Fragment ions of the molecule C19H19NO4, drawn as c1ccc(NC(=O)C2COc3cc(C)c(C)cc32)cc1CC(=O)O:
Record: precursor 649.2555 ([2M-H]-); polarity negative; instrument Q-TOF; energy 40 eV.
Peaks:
<peaks>
(106.0666 0.17)
(160.0526 0.03)
(161.0607 0.27)
(280.1352 1.00)
(324.1250 0.10)
</peaks>
